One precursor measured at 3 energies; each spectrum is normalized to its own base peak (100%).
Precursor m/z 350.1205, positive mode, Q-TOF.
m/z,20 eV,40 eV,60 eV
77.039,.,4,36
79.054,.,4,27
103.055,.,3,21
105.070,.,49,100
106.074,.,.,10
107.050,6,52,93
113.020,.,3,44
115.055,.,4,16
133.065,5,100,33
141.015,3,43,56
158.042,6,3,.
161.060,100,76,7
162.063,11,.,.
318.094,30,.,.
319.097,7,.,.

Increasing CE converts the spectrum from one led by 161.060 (C10H9O2+) to one led by 105.070 (C8H9+).
Q: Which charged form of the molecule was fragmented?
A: [M+H]+
Q: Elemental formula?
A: C18H17F2NO4
Q: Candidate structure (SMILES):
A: COC(=O)C(CNC(=O)c1ccc(F)c(F)c1)Cc1ccc(O)cc1
